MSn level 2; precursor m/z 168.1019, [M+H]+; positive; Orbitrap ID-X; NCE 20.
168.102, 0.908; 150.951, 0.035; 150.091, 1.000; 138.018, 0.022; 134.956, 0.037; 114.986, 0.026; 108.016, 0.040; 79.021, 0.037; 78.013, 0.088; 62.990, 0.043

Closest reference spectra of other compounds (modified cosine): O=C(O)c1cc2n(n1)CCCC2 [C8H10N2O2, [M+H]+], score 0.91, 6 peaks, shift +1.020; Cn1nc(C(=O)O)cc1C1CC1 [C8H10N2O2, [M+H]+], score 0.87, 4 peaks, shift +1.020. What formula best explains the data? C9H13NO2. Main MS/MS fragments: 150.091 C9H12NO+. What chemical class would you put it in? Hydropyridines. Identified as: (2R)-5-acetyl-2,6-dimethyl-2,3-dihydro-1H-pyridin-4-one. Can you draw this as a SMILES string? CC(=O)C1=C(C)NC(C)CC1=O.
